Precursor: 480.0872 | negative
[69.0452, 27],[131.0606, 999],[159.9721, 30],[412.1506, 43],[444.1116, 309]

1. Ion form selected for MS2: [M+Cl]-
2. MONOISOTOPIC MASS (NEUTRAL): 445.1185
3. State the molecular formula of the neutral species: C20H21Cl2N7O
4. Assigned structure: C(=O)(Nc1ccc(Cl)c(Cl)c1)N1CCN(Cc2nnnn2-c2ccc(C)cc2)CC1
5. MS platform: Orbitrap ID-X
6. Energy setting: merged NCE 15/20/60
